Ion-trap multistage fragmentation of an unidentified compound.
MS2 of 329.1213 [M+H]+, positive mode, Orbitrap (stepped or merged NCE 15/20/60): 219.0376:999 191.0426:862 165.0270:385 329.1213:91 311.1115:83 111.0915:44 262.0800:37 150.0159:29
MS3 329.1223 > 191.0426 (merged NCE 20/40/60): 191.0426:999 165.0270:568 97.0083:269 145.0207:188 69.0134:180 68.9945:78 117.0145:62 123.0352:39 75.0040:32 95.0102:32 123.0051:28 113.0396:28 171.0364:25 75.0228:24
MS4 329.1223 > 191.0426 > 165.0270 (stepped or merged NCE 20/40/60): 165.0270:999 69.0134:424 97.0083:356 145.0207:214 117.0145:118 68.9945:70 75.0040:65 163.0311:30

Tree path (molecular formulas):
C14H16F3N4O2+ -(C7H10N2O)-> C7H6F3N2O+ -(C2H2)-> C5H4F3N2O+
FORMULA	C14H15F3N4O2
SMILES	C(CNC(=O)C(C)n1nc(C(F)(F)F)ccc1=O)n1cccc1
